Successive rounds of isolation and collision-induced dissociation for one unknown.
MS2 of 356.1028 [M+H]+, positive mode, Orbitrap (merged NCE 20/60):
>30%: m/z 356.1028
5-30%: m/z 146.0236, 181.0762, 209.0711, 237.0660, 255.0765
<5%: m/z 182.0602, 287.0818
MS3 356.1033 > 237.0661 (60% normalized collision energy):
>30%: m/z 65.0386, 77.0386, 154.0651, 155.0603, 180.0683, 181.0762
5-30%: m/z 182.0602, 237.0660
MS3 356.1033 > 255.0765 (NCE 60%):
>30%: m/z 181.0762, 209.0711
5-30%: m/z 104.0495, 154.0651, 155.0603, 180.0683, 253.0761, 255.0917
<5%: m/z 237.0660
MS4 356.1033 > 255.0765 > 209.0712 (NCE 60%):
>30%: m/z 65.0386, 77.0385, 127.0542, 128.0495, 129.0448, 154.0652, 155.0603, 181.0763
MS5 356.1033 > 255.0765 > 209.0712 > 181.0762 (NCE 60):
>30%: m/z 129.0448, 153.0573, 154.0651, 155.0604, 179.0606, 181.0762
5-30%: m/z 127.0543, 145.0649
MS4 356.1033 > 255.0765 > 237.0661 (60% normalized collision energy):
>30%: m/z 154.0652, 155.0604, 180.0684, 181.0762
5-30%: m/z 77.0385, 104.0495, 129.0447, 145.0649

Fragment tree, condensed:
C21H14N3O3+ -(C7H5NO)-> C14H9N2O2+
Formula: C21H13N3O3
Smiles: O=C1Nc2ccccc2-c2nc3ccccc3c(=O)n2-c2c(O)cccc21
Reported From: Malbranchea circinata
